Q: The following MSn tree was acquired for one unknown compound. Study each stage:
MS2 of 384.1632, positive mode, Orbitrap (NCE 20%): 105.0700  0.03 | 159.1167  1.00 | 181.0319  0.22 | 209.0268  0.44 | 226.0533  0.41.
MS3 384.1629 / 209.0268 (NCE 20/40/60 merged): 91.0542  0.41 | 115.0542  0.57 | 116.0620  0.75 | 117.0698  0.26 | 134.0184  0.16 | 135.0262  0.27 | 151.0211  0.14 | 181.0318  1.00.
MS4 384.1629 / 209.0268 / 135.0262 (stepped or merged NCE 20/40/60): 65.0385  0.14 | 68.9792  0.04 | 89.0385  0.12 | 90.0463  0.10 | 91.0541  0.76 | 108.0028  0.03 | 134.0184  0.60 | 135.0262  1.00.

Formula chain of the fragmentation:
C22H26NO3S+, minus C12H17N gives C10H9O3S+, minus C2H2O3 gives C8H7S+
What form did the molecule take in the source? [M+H]+. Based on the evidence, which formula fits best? C22H25NO3S. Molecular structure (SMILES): Cc1cccc(C2(NC(=O)C3CCS(=O)(=O)c4ccccc43)CCCC2)c1.
